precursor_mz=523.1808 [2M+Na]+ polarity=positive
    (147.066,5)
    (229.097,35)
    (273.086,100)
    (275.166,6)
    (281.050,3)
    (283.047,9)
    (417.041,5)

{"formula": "C12H14N2O4", "fragments": "273.086 C12H14N2NaO4+", "instrument": "Bruker timsTOF Pro 2", "collision_energy": "40 eV", "ccs": "205.4"}
